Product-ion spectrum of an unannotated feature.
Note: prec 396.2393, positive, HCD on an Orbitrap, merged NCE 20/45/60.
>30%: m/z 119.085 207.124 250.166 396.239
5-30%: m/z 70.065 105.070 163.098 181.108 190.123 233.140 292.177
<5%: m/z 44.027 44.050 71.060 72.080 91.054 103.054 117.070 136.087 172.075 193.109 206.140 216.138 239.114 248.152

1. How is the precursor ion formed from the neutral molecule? [M+H]+
2. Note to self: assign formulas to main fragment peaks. 292.177 C14H22N5O2+, 250.166 C12H20N5O+, 207.124 C10H15N4O+, 181.108 C8H13N4O+, 163.098 C8H11N4+, 119.085 C9H11+, 105.070 C8H9+, 70.065 C4H8N+
3. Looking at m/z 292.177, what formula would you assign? C14H22N5O2+
4. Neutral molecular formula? C22H29N5O2
5. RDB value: 11
6. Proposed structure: CCc1cccc(CC(=O)N2CCN(c3cc(N4CCOCC4)ncn3)CC2)c1
